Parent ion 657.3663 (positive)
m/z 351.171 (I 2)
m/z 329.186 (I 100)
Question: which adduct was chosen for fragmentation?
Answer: [2M+H]+
Question: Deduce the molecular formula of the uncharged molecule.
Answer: C19H24N2O3
Question: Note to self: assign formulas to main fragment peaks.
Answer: 329.186 C19H25N2O3+
Question: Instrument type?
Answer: Bruker timsTOF Pro 2
Question: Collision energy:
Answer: 20 eV
Question: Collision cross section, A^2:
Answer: 255.5
